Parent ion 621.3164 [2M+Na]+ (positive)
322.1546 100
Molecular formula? C17H21N3O2. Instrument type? Bruker timsTOF Pro 2. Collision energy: 20 eV. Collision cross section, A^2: 257.9.
